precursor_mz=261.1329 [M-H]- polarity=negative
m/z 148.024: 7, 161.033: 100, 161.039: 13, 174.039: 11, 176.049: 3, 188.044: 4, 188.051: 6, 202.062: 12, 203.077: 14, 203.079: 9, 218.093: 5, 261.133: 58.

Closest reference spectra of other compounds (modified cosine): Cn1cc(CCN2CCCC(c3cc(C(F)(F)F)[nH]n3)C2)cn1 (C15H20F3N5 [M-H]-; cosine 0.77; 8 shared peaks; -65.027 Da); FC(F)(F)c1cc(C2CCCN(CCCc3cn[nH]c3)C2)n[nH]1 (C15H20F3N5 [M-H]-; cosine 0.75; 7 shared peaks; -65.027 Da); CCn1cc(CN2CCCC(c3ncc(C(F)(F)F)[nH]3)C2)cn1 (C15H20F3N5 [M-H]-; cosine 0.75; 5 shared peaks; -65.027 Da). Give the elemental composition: C11H17F3N4. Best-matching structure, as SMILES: C1CC(c2cc(C(F)(F)F)[nH]n2)CN(CCN)C1. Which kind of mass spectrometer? Bruker timsTOF Pro 2. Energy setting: 40 eV. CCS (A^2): 160.4.
